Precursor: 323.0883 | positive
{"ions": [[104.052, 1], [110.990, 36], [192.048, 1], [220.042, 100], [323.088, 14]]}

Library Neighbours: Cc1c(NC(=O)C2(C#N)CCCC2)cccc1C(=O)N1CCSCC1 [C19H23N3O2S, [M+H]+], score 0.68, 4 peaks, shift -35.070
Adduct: [M+H]+
Candidate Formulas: C15H18N2O2S2 (+0.2 ppm), C15H15F5S (-1.4 ppm), C12H22ClF3S2 (+2.1 ppm), C8H15F4N4O3P (-2.4 ppm); 45 CHNOPSFCl formulas within 5 ppm
Formula: C15H18N2O2S2
Fragments: 220.042 C11H10NO2S+; 110.990 C5H3OS+
Groups: amide; tertiary amine; thioether; furan; thiophene
Smiles: O=C(NCC(c1ccoc1)N1CCSCC1)c1ccsc1
Instrument: Orbitrap ID-X
Collision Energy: 20% (normalized)
